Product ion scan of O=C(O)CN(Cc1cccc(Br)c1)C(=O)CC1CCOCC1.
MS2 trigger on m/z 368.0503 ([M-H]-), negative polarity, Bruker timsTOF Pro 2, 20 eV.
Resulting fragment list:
LARGE | 368.050,241.983
MEDIUM | 324.062,168.965,141.091,78.920
Ion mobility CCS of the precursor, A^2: 183.8
